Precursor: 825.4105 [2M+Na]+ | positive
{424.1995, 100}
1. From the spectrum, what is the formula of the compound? C25H27N3O2
2. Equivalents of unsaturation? 14
3. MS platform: Bruker timsTOF Pro 2
4. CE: 40 eV
5. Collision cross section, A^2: 291.1
